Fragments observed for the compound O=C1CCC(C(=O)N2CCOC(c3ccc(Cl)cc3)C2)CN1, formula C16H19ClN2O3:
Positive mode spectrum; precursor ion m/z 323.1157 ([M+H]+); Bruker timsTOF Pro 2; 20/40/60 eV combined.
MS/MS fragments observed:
strong (>30%): 198.0689 323.1168
medium (5-30%): 98.0605 180.0581 294.0897
weak (<5%): 99.0446 125.0157 130.0653 153.0342 210.0687 252.0790 262.0637
